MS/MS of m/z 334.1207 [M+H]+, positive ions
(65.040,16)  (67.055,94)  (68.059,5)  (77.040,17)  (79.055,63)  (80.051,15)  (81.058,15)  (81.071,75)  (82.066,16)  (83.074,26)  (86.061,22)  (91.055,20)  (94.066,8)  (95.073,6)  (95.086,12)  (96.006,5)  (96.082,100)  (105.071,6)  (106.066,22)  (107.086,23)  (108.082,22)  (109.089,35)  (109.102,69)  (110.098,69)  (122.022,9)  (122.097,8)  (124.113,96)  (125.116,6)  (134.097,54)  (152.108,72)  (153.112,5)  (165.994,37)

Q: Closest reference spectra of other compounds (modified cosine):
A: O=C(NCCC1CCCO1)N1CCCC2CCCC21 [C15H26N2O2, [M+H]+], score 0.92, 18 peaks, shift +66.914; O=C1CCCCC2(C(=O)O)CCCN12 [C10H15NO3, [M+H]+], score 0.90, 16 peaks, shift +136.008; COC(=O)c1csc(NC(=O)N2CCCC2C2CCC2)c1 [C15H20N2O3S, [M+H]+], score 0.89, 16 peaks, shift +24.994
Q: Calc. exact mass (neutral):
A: 333.1123
Q: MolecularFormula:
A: C14H18F3N3OS
Q: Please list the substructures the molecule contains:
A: urea, piperidine, thiazole, trifluoromethyl
Q: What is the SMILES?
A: FC(F)(F)c1csc(CNC(=O)N2CCCC3CCCC32)n1
Q: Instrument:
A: Bruker timsTOF Pro 2
Q: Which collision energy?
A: 60 eV
Q: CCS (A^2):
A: 173.8
